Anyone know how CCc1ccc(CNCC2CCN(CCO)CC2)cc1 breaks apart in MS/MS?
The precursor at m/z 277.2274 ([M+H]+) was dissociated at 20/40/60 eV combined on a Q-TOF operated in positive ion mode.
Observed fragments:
	Mz 91.0546 y 134
	Mz 98.0967 y 62
	Mz 103.0543 y 26
	Mz 104.0620 y 48
	Mz 117.0702 y 44
	Mz 119.0861 y 227
	Mz 142.1233 y 999
	Mz 277.2273 y 73
